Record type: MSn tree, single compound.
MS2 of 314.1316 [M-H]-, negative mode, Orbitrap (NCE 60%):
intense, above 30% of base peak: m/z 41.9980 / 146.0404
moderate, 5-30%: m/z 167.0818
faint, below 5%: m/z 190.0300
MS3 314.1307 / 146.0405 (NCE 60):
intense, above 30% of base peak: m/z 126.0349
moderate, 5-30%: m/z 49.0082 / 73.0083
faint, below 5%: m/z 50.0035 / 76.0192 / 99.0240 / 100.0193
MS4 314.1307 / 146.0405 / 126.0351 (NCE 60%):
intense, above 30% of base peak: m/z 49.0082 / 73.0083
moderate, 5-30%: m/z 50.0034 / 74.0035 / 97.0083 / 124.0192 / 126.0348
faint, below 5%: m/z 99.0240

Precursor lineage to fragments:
C17H17FN3O2-, minus C8H12N2O2 gives C9H5FN-, minus FH gives C9H4N-
{"formula": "C17H18FN3O2", "smiles": "NC(=O)C1(NC(=O)c2cnc3ccc(F)cc3c2)CCCCC1"}
